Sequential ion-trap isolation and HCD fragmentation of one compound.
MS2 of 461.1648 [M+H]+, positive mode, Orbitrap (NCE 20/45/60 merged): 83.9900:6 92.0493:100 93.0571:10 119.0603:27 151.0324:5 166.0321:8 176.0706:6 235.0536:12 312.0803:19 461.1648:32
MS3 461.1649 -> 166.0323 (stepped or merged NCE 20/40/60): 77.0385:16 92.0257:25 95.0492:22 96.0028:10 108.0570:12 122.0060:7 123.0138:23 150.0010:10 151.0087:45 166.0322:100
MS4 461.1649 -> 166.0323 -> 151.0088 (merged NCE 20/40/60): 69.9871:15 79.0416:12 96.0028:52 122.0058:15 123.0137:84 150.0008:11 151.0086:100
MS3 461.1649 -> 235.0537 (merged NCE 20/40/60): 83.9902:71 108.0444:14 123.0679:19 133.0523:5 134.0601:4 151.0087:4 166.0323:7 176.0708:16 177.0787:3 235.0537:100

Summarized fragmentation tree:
C25H25N4O3S+ -(C17H17N3O2)-> C8H8NOS+ -(CH3)-> C7H5NOS+
C25H25N4O3S+ -(C14H14N2O)-> C11H11N2O2S+
FORMULA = C25H24N4O3S
SMILES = COc1ccc(N2C(=O)C(CC(=O)Nc3cccc(C)c3)N(Cc3ccncc3)C2=S)cc1
